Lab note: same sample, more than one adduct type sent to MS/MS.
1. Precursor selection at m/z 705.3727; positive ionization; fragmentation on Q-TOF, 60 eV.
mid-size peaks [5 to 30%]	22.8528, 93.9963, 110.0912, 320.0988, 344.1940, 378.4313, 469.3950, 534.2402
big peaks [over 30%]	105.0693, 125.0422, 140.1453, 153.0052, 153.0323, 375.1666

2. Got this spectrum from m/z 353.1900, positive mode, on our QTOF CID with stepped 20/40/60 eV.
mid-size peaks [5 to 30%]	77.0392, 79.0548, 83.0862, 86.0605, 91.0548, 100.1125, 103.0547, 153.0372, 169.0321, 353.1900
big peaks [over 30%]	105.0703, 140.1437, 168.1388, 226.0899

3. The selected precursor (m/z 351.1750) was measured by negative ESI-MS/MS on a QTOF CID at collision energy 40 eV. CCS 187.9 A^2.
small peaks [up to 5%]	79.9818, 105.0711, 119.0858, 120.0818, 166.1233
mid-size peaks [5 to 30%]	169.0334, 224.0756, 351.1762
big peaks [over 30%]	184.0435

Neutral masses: 352.1827 from 705.3727 as [2M+H]+, 352.1827 from 353.1900 as [M+H]+, 352.1823 from 351.1750 as [M-H]-.
1. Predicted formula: C18H28N2O3S
2. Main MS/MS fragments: from the [M-H]- precursor, 224.0756 C11H14NO2S-; 184.0435 C8H10NO2S-; 169.0334 C8H9O2S-; 166.1233 C10H16NO-; 120.0818 C8H10N-
3. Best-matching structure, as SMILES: Cc1ccc(C)c(S(=O)(=O)NC(C)(C)C(=O)NCC2CCCC2)c1
